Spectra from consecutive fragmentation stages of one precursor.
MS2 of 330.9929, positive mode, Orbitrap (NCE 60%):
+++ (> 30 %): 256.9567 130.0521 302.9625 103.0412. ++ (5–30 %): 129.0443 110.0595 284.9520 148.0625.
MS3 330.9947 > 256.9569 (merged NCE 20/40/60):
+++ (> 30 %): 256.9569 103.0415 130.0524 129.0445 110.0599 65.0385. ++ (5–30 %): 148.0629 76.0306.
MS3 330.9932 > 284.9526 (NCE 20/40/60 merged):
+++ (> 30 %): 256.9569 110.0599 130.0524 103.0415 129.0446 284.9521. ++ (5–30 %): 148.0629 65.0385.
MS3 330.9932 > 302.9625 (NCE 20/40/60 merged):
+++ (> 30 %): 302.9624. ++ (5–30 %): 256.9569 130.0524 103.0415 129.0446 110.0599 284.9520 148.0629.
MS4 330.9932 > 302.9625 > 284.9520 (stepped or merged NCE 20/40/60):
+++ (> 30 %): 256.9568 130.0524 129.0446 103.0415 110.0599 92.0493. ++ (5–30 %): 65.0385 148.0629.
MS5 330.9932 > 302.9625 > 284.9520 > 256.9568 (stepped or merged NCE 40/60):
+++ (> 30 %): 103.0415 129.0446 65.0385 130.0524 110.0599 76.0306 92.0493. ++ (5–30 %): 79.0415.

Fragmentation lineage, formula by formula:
C11H12IN2O2+ -(C3H6O2)-> C8H6IN2+
C11H12IN2O2+ -(C2H6O)-> C9H6IN2O+
C11H12IN2O2+ -(C2H4)-> C9H8IN2O2+ -(H2O)-> C9H6IN2O+ -(CO)-> C8H6IN2+
1. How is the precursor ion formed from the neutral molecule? [M+H]+
2. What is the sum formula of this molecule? C11H11IN2O2
3. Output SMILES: c12ccc(C)cn1c(I)c(C(=O)OCC)n2
